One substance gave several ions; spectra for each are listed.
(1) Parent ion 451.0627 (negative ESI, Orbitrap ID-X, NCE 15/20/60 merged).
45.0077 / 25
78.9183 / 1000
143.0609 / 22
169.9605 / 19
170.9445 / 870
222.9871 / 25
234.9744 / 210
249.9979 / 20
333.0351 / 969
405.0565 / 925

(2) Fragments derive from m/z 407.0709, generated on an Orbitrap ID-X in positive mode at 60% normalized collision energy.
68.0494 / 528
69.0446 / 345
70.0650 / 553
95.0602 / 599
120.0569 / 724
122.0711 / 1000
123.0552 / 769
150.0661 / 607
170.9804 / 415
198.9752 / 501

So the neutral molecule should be 406.0645 from 451.0627 as [M+HCOO]-; 406.0636 from 407.0709 as [M+H]+.
formula: C17H19BrN4O3
fragments: from the [M+HCOO]- precursor, 405.0565 C17H18BrN4O3-; 333.0351 C14H14BrN4O-; 170.9445 C6H4BrO-; 78.9183 Br-
smiles: CC(Oc1ccc(Br)cc1)C(=O)Nc1cnn(CC(=O)NC2CC2)c1
